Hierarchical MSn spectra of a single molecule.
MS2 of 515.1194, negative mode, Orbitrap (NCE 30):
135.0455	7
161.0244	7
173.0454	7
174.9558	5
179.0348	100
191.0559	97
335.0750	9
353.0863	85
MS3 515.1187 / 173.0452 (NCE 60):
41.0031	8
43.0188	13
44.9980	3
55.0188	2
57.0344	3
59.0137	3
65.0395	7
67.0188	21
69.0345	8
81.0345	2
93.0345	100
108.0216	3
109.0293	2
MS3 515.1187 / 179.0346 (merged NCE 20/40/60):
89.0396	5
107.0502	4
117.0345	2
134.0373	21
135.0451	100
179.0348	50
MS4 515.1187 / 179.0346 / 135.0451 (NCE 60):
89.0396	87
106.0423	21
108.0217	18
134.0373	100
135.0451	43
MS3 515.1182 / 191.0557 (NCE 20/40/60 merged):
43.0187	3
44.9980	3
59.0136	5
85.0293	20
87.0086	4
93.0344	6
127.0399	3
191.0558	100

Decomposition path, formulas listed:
C25H23O12-, minus C18H14O7 gives C7H9O5-
C25H23O12-, minus C16H16O8 gives C9H7O4-, minus CO2 gives C8H7O2-
C25H23O12-, minus C18H12O6 gives C7H11O6-
1. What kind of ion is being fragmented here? [M-H]-
2. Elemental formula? C25H24O12
3. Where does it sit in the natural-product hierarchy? Shikimates and Phenylpropanoids; Phenylpropanoids (C6-C3)
4. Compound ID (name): Cynarin
5. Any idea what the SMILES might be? O=C(C=Cc1ccc(O)c(O)c1)OC1CC(OC(=O)C=Cc2ccc(O)c(O)c2)(C(=O)O)CC(O)C1O
6. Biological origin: Echinacea angustifolia, Cynara cardunculus and others
